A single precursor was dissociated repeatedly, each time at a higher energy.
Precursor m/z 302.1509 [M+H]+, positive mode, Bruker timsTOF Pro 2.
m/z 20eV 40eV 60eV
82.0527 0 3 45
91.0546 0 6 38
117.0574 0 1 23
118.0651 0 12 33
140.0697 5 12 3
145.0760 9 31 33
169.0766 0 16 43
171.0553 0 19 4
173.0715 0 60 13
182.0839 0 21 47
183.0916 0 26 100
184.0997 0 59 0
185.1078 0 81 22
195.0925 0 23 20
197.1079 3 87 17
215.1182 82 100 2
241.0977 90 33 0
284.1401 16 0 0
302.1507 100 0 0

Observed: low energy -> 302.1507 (C16H20N3O3+) base peak; high energy -> 183.0916 (C12H11N2+) base peak.
{"fragments": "284.1401 C16H18N3O2+; 241.0977 C14H13N2O2+; 215.1182 C13H15N2O+; 197.1079 C13H13N2+; 195.0925 C13H11N2+; 185.1078 C12H13N2+; 184.0997 C12H12N2+; 183.0916 C12H11N2+", "formula": "C16H19N3O3", "smiles": "O=C(NCCO)C1CCOC1c1nccn1-c1ccccc1"}
